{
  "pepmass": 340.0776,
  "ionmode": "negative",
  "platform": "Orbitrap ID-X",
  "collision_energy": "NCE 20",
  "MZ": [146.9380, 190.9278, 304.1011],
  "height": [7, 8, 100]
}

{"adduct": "[M+Cl]-", "candidate_formulas": "C16H19NO3S (-1.2 ppm), C9H13F6N5 (+2.2 ppm), C9H19N7OS2 (-3.4 ppm); 20 CHNOPSFCl formulas within 5 ppm", "formula": "C16H19NO3S", "precursor_ion": "C16H19ClNO3S-", "smiles": "O=S(=O)(NCC1(O)CCCC1)c1ccc2ccccc2c1"}
